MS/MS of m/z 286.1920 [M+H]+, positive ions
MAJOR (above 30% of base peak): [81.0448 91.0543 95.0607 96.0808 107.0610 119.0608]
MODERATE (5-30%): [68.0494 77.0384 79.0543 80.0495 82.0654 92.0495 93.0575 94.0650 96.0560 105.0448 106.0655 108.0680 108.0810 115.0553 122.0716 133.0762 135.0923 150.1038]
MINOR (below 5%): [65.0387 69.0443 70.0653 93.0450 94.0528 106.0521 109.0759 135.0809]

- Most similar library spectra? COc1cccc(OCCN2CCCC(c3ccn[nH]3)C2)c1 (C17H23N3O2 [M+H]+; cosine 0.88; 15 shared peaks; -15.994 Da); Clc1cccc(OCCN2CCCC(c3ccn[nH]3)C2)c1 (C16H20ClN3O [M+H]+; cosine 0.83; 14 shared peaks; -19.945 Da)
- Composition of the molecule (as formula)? C17H23N3O
- Formula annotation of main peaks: 119.0608 C7H7N2+, 107.0610 C6H7N2+, 96.0808 C6H10N+, 91.0543 C7H7+, 81.0448 C4H5N2+
- how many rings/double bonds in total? 8
- Functional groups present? tertiary amine, benzene ring, piperidine, pyrazole
- Molecular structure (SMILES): Cc1cccc(OCCN2CCCC(c3ccn[nH]3)C2)c1
- Which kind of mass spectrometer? Bruker timsTOF Pro 2
- CE: 60 eV
- Collision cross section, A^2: 172.5
